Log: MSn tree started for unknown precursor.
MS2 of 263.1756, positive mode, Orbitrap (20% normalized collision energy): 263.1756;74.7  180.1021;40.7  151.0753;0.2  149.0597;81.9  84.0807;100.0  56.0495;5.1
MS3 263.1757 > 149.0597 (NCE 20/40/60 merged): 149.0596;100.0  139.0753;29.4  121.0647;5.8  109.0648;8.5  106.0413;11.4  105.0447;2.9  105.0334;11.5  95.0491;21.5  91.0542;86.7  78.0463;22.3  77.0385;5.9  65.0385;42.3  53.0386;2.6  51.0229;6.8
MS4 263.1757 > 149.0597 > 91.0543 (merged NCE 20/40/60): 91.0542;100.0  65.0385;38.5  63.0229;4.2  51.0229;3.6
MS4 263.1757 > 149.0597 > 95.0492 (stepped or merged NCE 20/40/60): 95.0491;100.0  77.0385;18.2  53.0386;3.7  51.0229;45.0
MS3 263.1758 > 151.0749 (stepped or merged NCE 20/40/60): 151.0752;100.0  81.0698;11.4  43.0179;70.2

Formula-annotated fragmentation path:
C15H23N2O2+ -(C6H14N2)-> C9H9O2+ -(C2H2O2)-> C7H7+
C15H23N2O2+ -(C6H14N2)-> C9H9O2+ -(C3H2O)-> C6H7O+
C15H23N2O2+ -(C6H12N2)-> C9H11O2+
How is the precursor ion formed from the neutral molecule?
[M+H]+
Elemental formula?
C15H22N2O2
Resolved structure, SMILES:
COc1cc(C(=O)N(C)C2CCNCC2)ccc1C
